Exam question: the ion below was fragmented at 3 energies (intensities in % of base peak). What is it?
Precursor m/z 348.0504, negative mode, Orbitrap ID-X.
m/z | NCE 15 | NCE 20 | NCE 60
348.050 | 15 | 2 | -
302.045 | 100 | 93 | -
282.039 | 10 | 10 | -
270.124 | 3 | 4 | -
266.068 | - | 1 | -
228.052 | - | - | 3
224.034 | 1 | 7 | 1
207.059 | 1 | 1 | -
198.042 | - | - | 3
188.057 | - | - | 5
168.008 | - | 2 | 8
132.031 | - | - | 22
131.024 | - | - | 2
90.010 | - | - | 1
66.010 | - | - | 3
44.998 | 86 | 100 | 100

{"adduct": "[M+HCOO]-", "fragments": "302.045 C10H10ClFN5O3-, 132.031 C5H2N5-", "formula": "C10H11ClFN5O3", "class": "Purine nucleosides / Purine 2-deoxyribonucleosides", "name": "Clofarabine", "smiles": "Nc1nc(Cl)nc2c1ncn2C1OC(CO)C(O)C1F"}
